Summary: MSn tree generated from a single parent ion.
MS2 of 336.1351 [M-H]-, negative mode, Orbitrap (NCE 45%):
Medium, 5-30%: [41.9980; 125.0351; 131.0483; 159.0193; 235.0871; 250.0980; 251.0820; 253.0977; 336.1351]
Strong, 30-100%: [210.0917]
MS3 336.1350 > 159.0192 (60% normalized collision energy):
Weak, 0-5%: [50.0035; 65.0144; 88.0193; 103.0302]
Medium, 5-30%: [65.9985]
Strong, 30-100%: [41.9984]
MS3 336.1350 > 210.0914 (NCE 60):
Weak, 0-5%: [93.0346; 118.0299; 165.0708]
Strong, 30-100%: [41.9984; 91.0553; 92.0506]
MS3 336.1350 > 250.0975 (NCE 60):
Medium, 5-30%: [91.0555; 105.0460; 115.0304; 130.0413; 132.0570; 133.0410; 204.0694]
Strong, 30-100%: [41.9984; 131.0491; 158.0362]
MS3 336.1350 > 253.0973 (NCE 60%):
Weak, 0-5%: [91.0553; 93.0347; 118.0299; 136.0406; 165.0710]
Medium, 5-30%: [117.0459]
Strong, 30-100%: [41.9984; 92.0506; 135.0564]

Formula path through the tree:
C19H18N3O3- -(C11H15NO)-> C8H3N2O2-
C19H18N3O3- -(C5H6N2O2)-> C14H12NO-
C19H18N3O3- -(C4H6O2)-> C15H12N3O-
C19H18N3O3- -(C4H5NO)-> C15H13N2O2-
Formula: C19H19N3O3
Name: N-(4-{[2-(cyclopropylcarbonyl)hydrazino]carbonyl}phenyl)-2-methylbenzamide
Smiles: Cc1ccccc1C(=O)Nc1ccc(C(=O)NNC(=O)C2CC2)cc1
